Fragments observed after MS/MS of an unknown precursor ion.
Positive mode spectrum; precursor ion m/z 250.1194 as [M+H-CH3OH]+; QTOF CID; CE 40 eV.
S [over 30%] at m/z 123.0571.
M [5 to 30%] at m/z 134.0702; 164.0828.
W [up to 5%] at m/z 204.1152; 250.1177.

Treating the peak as [M+H-CH3OH]+ leaves a neutral of 250.1194 + 31.0189 = 281.1383 Da.
Candidate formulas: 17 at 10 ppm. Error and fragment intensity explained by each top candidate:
C10H20FN3O5 -1.3 ppm, 93%
C13H19N3O4 +2.8 ppm, 100%
C11H24NO5P -3.1 ppm, 87%
C11H16FN7O -6.0 ppm, 95%
Final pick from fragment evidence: C13H19N3O4, at +2.8 ppm, RDBE 6.
MS2 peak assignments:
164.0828 C8H10N3O+, loss of C4H6O2
123.0571 C6H7N2O+, loss of C6H9NO2
Suggested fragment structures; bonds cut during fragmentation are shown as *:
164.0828 *CCN(*)C(=O)c1cn(C)nc1C
123.0571 *C(=O)c1cn(C)nc1C
The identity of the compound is COCC1(C(=O)O)CCCN1C(=O)c1cn(C)nc1C, formula C13H19N3O4.
